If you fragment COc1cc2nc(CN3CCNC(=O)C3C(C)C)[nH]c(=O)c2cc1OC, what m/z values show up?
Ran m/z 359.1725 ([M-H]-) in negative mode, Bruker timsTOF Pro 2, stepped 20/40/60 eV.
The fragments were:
mass       Intensity  Annotation
161.0352   65         C8H5N2O2-
189.0307   232        C9H5N2O3-
203.0400   157
203.0454   259        C10H7N2O3-
204.0517   379        C10H8N2O3-
219.0784   314        C11H11N2O3-
359.1732   1000       C18H23N4O4-
